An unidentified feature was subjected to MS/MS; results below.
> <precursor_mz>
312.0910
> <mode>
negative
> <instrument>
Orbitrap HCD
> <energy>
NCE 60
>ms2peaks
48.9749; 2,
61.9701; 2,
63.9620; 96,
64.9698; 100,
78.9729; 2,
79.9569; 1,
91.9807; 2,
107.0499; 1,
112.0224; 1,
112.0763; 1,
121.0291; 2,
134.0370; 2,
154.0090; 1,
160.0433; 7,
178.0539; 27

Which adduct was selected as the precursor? [M-H]-
Formula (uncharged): C14H19NO5S
Structural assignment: O=C(O)c1ccc(CS(=O)(=O)NCCC2CCCO2)cc1
Title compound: 4-[2-(oxolan-2-yl)ethylsulfamoylmethyl]benzoic acid
